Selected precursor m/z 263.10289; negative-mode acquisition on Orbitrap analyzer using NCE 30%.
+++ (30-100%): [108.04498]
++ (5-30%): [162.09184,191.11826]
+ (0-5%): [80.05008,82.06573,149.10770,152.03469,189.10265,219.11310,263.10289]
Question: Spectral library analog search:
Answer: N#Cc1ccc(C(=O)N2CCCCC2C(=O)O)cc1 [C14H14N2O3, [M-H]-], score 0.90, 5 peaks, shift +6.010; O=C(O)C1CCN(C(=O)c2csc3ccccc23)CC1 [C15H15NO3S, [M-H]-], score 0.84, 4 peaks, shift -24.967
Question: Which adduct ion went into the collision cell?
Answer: [M-H]-
Question: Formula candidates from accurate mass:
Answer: C7H17N6O3P (+0.7 ppm), C14H17FN2S (+2.0 ppm), C13H16N2O4 (-3.2 ppm), C13H22ClFS (-5.0 ppm); 9 CHNOPSFCl formulas within 5 ppm
Question: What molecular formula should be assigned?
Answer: C13H16N2O4
Question: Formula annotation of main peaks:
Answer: 191.11826 C11H15N2O-; 108.04498 C6H6NO-; 82.06573 C5H8N-; 80.05008 C5H6N-
Question: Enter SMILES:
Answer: C1CCCN(C(=O)c2ccn(C)c(=O)c2)C1C(=O)O
